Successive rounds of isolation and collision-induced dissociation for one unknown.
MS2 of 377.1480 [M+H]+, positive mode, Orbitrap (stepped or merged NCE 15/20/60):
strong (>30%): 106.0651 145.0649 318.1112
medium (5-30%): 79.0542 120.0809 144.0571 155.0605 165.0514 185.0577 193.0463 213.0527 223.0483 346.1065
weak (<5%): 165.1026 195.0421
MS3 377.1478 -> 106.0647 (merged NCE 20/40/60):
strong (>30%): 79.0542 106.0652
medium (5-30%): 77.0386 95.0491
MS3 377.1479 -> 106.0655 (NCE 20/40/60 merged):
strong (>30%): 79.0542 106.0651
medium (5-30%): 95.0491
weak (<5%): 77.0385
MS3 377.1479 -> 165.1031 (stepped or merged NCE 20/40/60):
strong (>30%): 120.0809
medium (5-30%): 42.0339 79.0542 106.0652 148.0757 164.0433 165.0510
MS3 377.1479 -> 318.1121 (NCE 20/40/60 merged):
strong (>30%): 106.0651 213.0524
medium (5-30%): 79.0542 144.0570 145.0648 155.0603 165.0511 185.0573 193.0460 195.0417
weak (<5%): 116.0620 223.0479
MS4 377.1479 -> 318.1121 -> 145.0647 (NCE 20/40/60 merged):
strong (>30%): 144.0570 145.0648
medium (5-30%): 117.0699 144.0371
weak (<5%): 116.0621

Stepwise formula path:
C20H20F3N2O2+ -(C13H12F3NO2)-> C7H8N+
C20H20F3N2O2+ -(C13H12F3NO2)-> C7H8N+
C20H20F3N2O2+ -(C2H5NO)-> C18H15F3NO+ -(C8H6F3N)-> C10H9O+
Question: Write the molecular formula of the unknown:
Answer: C20H19F3N2O2
Question: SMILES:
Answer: c1cc(C2CC2C(=O)NC(C(=O)NC)c2ccccc2)ccc1C(F)(F)F
